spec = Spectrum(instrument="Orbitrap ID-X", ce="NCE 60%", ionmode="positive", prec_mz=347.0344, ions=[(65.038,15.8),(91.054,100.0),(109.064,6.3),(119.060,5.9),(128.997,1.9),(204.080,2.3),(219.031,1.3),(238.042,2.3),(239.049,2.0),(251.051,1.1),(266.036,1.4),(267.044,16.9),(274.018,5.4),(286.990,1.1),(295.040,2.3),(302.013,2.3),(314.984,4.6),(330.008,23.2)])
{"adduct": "[M+H]+", "neutral_mass": "346.0276", "formula": "C17H12Cl2N2O2", "precursor_ion": "C17H13Cl2N2O2+", "fragments": "330.008 C17H10Cl2NO2+; 314.984 C16H7Cl2NO2+; 274.018 C15H10Cl2N+; 91.054 C7H7+", "name": "(2Z)-6,8-dichloro-2-[(4-methylphenyl)imino]-2H-chromene-3-carboxamide", "smiles": "Cc1ccc(N=c2oc3c(Cl)cc(Cl)cc3cc2C(N)=O)cc1"}
